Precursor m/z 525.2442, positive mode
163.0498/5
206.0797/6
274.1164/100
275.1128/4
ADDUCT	[2M+Na]+
FORMULA	C12H17N3O3
GROUPS	carboxylic acid; amide; pyrrolidine; pyrazole
SMILES	O=C(O)CC1CCCN1C(=O)CCn1cccn1
INSTRUMENT	Bruker timsTOF Pro 2
COLLISION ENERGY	20/40/60 eV combined
CCS	212.6
